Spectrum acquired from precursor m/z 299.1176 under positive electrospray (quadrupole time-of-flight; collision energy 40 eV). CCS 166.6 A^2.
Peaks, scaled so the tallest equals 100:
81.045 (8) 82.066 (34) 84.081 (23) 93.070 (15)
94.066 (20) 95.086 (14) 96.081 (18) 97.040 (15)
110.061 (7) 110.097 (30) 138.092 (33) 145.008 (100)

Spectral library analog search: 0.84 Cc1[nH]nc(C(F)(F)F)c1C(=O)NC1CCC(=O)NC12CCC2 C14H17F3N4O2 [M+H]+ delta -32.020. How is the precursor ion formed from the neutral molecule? [M+H]+. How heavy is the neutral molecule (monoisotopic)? 298.1100. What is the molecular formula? C12H18N4O3S. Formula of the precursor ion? C12H19N4O3S+. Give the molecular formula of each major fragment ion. 145.008 C4H5N2O2S+, 138.092 C8H12NO+, 110.097 C7H12N+, 96.081 C6H10N+, 94.066 C6H8N+, 93.070 C7H9+, 84.081 C5H10N+, 82.066 C5H8N+. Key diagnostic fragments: 84.081 = tetrahydropyridinium (piperidine type). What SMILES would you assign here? Cn1cc(S(=O)(=O)NC2CCC(=O)NC23CCC3)cn1. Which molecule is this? 1-methyl-N-{6-oxo-5-azaspiro[3.5]nonan-9-yl}-1H-pyrazole-4-sulfonamide.
